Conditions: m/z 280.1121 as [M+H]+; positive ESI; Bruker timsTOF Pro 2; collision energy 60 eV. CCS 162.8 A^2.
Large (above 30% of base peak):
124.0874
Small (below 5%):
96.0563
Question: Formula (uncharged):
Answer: C13H17N3O2S
Question: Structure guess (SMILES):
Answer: CCc1nnc(CS(=O)(=O)c2ccc(C)cc2)n1C
